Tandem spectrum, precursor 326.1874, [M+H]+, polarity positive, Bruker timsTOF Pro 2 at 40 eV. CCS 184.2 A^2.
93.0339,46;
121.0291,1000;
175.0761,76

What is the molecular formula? C19H23N3O2. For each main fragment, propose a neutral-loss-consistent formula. 175.0761 C11H11O2+; 121.0291 C7H5O2+; 93.0339 C6H5O+. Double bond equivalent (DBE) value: 10. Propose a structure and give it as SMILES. O=C(c1ccc(OCC2CC2)cc1)N1CCCC(c2ccn[nH]2)C1.
